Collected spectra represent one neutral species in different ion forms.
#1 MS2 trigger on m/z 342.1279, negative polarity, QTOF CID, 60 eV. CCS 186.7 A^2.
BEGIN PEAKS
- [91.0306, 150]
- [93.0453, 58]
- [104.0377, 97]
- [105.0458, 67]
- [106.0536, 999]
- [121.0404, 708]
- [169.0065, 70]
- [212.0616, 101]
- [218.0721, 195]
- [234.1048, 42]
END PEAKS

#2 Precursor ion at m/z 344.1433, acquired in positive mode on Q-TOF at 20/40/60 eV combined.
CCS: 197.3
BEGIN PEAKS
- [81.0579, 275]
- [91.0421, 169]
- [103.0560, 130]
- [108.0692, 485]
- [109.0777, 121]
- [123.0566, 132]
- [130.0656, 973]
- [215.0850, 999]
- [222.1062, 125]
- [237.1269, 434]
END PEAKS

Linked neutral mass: 343.1352 from 342.1279 as [M-H]-; 343.1360 from 344.1433 as [M+H]+
{"formula": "C18H21N3O2S", "fragments": "from the [M-H]- precursor, 218.0721 C14H8N3-; 212.0616 C9H12N2O2S-; 169.0065 C6H5N2O2S-; 106.0536 C6H6N2-; 104.0377 C6H4N2-", "smiles": "CCCS(=O)(=O)Nc1cccc(NC(C)c2cccc(C#N)c2)c1", "name": "N-(3-{[1-(3-cyanophenyl)ethyl]amino}phenyl)propane-1-sulfonamide"}
